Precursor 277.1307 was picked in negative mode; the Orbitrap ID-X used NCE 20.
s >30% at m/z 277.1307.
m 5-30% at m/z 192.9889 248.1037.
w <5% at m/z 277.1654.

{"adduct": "[M-H]-", "formula": "C13H18N4O3", "precursor_ion": "C13H17N4O3-", "rdbe": "7", "smiles": "O=C1CC(C(=O)Nc2cnn(CC3CCCO3)c2)CN1"}
